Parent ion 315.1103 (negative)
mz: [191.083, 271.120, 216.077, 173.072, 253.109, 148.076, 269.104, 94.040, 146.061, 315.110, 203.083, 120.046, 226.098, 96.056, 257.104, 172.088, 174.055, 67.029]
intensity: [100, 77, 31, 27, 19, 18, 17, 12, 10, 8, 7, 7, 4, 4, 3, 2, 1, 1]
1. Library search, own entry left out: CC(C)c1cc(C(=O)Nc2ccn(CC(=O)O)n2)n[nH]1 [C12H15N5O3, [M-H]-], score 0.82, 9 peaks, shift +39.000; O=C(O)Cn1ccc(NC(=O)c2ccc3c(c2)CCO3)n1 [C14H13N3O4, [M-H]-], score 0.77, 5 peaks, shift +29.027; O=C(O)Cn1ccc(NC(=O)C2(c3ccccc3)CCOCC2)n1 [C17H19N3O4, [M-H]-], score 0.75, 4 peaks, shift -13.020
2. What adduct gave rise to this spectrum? [M-H]-
3. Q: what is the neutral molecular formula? C15H16N4O4
4. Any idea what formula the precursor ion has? C15H15N4O4-
5. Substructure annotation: carboxylic acid; amide; pyridine; pyrazole
6. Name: 2-[3-(2-oxo-1,2,5,6,7,8-hexahydroquinoline-3-amido)-1H-pyrazol-1-yl]acetic acid
7. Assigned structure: O=C(O)Cn1ccc(NC(=O)c2cc3c([nH]c2=O)CCCC3)n1
8. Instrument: Bruker timsTOF Pro 2
9. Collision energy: 20/40/60 eV combined
10. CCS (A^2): 189.3
